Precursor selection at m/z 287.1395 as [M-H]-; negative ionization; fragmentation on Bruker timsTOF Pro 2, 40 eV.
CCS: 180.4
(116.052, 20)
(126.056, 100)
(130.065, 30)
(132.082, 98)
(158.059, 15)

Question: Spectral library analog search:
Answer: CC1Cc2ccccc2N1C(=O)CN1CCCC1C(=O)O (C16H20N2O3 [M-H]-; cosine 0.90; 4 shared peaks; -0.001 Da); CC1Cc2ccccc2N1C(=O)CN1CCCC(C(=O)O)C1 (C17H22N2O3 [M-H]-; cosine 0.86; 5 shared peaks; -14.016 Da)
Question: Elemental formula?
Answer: C16H20N2O3
Question: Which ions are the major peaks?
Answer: 158.059 C10H8NO-, 132.082 C9H10N-, 130.065 C9H8N-, 126.056 C6H8NO2-, 116.052 C8H6N-
Question: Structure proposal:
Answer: C1C(C(=O)O)CCN1CC(=O)N1c2ccccc2CC1C
